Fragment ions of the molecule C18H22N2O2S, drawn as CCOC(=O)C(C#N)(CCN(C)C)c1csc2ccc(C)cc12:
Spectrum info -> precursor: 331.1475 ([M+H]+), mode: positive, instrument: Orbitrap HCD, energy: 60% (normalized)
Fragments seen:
[44.0493:37] C2H6N+
[44.9792:9]
[45.0571:10] C2H7N+
[58.0649:40] C3H8N+
[72.0804:6] C4H10N+
[141.0697:6]
[143.0854:20]
[148.0340:56] C9H8S+
[149.0418:8] C9H9S+
[161.0419:21]
[171.0264:15] C11H7S+
[172.0342:100]
[173.0421:16]
[175.0578:25]
[185.0421:64] C12H9S+
[186.0499:14] C12H10S+
[187.0577:70] C12H11S+
[203.0528:8] C12H11OS+
[213.0372:14] C13H9OS+
[231.0479:40] C13H11O2S+
